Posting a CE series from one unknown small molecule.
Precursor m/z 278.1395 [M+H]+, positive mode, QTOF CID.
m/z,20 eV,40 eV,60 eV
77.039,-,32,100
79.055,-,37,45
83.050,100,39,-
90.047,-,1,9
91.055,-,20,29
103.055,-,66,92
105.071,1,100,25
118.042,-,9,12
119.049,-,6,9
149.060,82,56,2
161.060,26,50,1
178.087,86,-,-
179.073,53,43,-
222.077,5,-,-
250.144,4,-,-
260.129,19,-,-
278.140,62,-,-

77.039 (C6H5+) becomes the base peak at high energy, while 83.050 (C5H7O+) holds that role at low energy.
Q: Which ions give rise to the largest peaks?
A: 260.129 C15H18NO3+, 178.087 C10H12NO2+, 161.060 C10H9O2+, 149.060 C9H9O2+, 118.042 C8H6O+, 105.071 C8H9+, 103.055 C8H7+, 91.055 C7H7+
Q: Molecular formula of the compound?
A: C15H19NO4
Q: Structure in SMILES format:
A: C(Cc1ccc(C(=O)O)cc1OC)NC(=O)C1(C)CC1
